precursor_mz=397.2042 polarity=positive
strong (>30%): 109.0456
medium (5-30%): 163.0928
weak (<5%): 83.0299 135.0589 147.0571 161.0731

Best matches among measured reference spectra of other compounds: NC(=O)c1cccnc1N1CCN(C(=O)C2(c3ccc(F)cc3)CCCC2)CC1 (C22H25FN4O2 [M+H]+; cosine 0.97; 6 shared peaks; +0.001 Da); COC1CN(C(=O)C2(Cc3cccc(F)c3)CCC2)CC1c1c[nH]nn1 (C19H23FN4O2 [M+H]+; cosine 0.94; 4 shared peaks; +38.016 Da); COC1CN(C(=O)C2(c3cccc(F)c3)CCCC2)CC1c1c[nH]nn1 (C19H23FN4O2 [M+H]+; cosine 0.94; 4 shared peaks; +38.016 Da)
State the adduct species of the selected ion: [M+H]+
Composition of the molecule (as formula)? C22H25FN4O2
Unsaturation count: 12
Which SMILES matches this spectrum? C1CN(C(=O)C2(c3cccc(F)c3)CCCC2)CCN1c1ncccc1C(N)=O
Which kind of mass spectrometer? Bruker timsTOF Pro 2
Which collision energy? 60 eV
Collision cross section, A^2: 192.6
